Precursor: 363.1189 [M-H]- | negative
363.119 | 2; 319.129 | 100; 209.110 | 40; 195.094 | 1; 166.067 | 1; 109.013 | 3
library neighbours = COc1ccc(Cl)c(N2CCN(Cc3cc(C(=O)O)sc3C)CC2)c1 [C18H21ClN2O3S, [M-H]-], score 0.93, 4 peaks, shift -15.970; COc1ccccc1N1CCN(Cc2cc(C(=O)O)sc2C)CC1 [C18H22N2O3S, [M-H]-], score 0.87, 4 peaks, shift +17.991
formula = C18H21FN2O3S
fragments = 319.129 C17H20FN2OS-; 209.110 C11H14FN2O-
rdbe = 9
smiles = COc1cc(N2CCN(Cc3cc(C(=O)O)sc3C)CC2)ccc1F
instrument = Bruker timsTOF Pro 2
collision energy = 20 eV
ccs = 195.5
